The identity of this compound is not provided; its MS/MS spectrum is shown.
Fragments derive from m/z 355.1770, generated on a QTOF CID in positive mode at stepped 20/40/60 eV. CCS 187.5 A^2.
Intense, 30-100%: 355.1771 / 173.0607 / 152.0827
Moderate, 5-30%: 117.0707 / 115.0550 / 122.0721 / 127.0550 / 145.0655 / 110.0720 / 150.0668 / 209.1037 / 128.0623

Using [M+H]+, the arithmetic 355.1770 - 1.0073 gives 354.1697 Da for M.
Tolerance 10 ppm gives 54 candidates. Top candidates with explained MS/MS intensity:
C12H22N10OS -0.4 ppm, 100%
C19H22N4O3 +1.5 ppm, 100%
C16H23FN4O4 -1.7 ppm, 100%
Rather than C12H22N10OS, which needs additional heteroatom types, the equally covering C19H22N4O3 is selected (+1.5 ppm, RDBE 11).
Peak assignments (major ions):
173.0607 C11H9O2+, loss of C8H14N4O
152.0827 C7H10N3O+, loss of C12H13NO2
145.0655 C10H9O+, loss of C9H14N4O2
127.0550 C10H7+, loss of C9H16N4O3
122.0721 C6H8N3+, loss of C13H15NO3
117.0707 C9H9+, loss of C10H14N4O3
115.0550 C9H7+, loss of C10H16N4O3
Which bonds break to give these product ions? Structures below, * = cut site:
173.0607 *C(=O)c1oc2ccccc2c1CC
152.0827 *CC1OCCC1c1ncn[nH]1
145.0655 *c1oc2ccccc2c1CC
Pretty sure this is CCc1c(C(=O)N(C)CC2OCCC2c2ncn[nH]2)oc2ccccc12 - formula checks out as C19H22N4O3.
